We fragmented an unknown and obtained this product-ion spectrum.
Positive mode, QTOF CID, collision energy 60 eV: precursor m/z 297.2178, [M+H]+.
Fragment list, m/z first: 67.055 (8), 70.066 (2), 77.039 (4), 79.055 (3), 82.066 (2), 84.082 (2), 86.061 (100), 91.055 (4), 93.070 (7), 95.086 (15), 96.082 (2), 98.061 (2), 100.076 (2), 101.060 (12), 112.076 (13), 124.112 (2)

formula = C16H28N2O3
smiles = COC(=O)CCCN1CCN(C(C)=O)C2(CCCCC2)C1
